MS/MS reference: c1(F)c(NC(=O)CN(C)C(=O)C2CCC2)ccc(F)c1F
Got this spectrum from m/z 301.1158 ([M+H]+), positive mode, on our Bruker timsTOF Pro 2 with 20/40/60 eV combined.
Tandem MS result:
154.087 ... 100 <C8H12NO2+>
126.092 ... 72 <C7H12NO+>
83.049 ... 11 <C5H7O+>
221.110 ... 8
219.080 ... 2
